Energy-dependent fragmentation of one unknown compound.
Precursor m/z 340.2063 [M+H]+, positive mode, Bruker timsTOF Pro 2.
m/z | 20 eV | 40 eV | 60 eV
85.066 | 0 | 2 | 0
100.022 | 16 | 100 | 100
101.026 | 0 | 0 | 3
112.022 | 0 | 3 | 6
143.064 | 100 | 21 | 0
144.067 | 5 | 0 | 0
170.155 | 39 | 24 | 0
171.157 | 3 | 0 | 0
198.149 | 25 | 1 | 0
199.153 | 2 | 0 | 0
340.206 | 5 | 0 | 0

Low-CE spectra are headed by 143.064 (C6H11N2S+); high-CE spectra are headed by 100.022 (C4H6NS+).
Q: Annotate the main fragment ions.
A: 198.149 C11H20NO2+, 170.155 C10H20NO+, 143.064 C6H11N2S+, 100.022 C4H6NS+
Q: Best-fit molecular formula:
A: C17H29N3O2S
Q: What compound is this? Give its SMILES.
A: CC(C)CC(NC(=O)C(C)(C)C)C(=O)N(C)CCc1nccs1
Q: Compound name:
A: (2S)-2-(2,2-dimethylpropanamido)-N,4-dimethyl-N-[2-(1,3-thiazol-2-yl)ethyl]pentanamide
